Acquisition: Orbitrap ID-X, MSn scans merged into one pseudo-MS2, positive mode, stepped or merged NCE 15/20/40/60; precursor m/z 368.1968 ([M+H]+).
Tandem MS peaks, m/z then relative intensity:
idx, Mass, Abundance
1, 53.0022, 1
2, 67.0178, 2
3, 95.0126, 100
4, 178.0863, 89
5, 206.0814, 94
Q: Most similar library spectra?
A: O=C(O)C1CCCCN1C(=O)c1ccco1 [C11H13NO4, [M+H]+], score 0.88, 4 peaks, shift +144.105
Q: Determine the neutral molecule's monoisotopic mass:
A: 367.1896
Q: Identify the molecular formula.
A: C21H25N3O3
Q: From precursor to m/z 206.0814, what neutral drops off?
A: C10H14N2
Q: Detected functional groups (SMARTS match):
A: amide; aniline nitrogen; benzene ring; piperidine; furan
Q: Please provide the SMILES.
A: CN1CCN(C(=O)C2CCCCN2C(=O)c2ccco2)Cc2ccccc21
